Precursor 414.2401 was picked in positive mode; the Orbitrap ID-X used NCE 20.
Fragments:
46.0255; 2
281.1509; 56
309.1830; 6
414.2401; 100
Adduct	[M+H]+
Formula	C24H27N7
Fragments	309.1830 C17H21N6+; 281.1509 C15H17N6+
Smiles	C1CN(c2nc(Nc3ccc(C)cc3)c3cnn(C)c3n2)CCN1Cc1ccccc1
